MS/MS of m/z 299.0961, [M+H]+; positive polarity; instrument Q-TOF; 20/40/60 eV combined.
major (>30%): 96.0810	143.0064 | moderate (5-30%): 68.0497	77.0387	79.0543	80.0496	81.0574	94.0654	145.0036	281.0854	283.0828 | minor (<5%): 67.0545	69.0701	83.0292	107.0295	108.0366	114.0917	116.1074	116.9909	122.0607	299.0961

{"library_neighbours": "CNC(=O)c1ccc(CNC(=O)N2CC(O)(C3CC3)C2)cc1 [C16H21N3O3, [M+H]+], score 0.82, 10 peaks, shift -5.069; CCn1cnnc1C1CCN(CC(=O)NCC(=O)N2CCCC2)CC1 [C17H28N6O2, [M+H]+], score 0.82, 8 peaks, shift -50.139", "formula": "C14H16ClFN2O2", "precursor_ion": "C14H17ClFN2O2+", "fragments": "281.0854 C14H15ClFN2O+, 143.0064 C7H5ClF+, 96.0810 C6H10N+, 94.0654 C6H8N+, 81.0574 C5H7N+, 80.0496 C5H6N+, 79.0543 C6H7+, 68.0497 C4H6N+", "neutral_losses": "H2O (water) to 281.0854", "groups": "alcohol, urea, benzene ring, pyrrolidine, aryl fluoride, aryl chloride", "smiles": "c1(Cl)ccc(CNC(=O)N2CC(O)C3(CC3)C2)c(F)c1"}
